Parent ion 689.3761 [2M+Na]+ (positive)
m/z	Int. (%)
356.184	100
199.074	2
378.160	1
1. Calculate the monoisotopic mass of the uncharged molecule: 333.1940
2. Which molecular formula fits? C19H27NO4
3. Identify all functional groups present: carboxylic acid; amide; benzene ring
4. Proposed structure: Cc1cccc(CC(CNC(=O)CCC2CCOCC2)C(=O)O)c1
5. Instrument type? Bruker timsTOF Pro 2
6. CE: 60 eV
7. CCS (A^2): 256.0
